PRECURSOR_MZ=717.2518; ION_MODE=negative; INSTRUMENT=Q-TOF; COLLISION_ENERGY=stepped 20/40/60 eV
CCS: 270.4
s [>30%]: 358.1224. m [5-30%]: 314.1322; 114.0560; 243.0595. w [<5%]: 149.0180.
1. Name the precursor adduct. [2M-H]-
2. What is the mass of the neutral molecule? 359.1304
3. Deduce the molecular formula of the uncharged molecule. C18H21N3O3S
4. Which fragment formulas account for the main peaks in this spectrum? 243.0595 C13H11N2OS-; 149.0180 C7H5N2S-; 114.0560 C5H8NO2-
5. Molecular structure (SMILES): O=C(O)C1CCCN1C(=O)C1CCN(c2nc3ccccc3s2)CC1
